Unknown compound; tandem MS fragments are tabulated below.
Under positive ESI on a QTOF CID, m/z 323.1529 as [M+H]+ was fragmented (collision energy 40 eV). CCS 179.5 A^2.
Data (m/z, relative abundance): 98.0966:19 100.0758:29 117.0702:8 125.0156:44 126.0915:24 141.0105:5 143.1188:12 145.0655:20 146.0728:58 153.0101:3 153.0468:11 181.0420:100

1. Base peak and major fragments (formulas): 181.0420 C10H10ClO+, 145.0655 C10H9O+, 126.0915 C7H12NO+, 125.0156 C7H6Cl+, 100.0758 C5H10NO+
2. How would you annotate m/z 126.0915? C7H12NO+
3. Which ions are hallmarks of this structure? 125.0156 = chlorobenzyl
4. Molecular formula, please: C17H23ClN2O2
5. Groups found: amide; secondary amine; benzene ring; piperidine; aryl chloride
6. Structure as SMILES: CC1NCCCC1C(=O)NC1CCCOc2cc(Cl)ccc21
